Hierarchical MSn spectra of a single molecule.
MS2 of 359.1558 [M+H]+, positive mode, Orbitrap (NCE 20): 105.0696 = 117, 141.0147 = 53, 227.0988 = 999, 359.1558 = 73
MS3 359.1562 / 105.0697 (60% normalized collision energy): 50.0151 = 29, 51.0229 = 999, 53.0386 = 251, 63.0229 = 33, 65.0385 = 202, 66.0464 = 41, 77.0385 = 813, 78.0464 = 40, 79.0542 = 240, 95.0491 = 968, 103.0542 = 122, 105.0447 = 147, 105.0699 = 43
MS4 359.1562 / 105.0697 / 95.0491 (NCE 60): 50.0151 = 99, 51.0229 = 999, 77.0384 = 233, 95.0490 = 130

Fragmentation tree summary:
C20H21F2N2O2+, minus C12H12F2N2O2 gives C8H9+
{"formula": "C20H20F2N2O2", "smiles": "Cc1ccc(CC(=O)N2CCN(C(=O)c3ccc(F)cc3F)CC2)cc1"}
